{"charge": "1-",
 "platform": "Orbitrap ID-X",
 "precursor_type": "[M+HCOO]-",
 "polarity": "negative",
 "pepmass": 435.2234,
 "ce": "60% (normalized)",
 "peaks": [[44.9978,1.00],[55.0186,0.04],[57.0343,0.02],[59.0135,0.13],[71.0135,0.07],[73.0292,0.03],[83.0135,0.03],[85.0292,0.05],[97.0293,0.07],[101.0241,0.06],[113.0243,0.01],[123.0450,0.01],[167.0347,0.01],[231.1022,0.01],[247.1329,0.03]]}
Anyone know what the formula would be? C19H34O8
Propose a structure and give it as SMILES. CC(O)C=CC1C(C)C(OC2OC(CO)C(O)C(O)C2O)C(O)CC1(C)C
